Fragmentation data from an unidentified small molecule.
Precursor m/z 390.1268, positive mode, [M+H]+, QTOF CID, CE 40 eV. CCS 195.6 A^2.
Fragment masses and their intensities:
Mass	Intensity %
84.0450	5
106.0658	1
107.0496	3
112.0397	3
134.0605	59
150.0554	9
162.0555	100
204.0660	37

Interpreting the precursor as [M+H]+ gives M = 390.1268 - 1.0073, i.e. 389.1195 Da.
10 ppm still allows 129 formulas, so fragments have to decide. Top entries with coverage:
C14H15N9O5 -0.2 ppm, 100%
C22H19N3O2S -0.7 ppm, 100%
C19H17F2N3O4 +2.1 ppm, 100%
Equally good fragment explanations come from C19H17F2N3O4 and C14H15N9O5. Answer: C19H17F2N3O4, with +2.1 ppm error and RDBE 12.
Can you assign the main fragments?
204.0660 C11H10NO3+, loss of C8H8F2N2O
162.0555 C9H8NO2+, loss of C10H10F2N2O2
150.0554 C8H8NO2+, loss of C11H10F2N2O2
134.0605 C8H8NO+, loss of C11H10F2N2O3
112.0397 C5H6NO2+, loss of C14H12F2N2O2
84.0450 C4H6NO+, loss of C15H12F2N2O3
Substructure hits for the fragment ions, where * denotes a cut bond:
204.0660 *C(=O)CCN1C(=O)COc2ccccc21
162.0555 *CN1C(=O)COc2ccccc21
150.0554 *N1C(=O)COc2ccccc21
112.0397 *CCC(=O)NCC(*)=O
Matched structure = N-{[(3,4-difluorophenyl)carbamoyl]methyl}-3-(3-oxo-3,4-dihydro-2H-1,4-benzoxazin-4-yl)propanamide, C19H17F2N3O4, O=C(CCN1C(=O)COc2ccccc21)NCC(=O)Nc1ccc(F)c(F)c1
